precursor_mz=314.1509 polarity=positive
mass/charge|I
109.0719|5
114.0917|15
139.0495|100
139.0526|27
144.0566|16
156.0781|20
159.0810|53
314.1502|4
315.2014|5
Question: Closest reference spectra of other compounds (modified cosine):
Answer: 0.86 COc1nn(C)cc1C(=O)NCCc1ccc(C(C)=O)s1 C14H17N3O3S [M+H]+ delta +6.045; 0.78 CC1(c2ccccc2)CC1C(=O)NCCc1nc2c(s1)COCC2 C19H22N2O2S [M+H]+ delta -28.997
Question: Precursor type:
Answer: [M+H-H2O]+
Question: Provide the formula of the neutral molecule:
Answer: C17H21N3O4
Question: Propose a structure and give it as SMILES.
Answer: COc1cccc(C2CC(O)CN2C(=O)c2cc(OC)n(C)n2)c1
Question: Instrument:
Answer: Bruker timsTOF Pro 2
Question: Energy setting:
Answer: 20 eV
Question: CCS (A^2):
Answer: 169.0
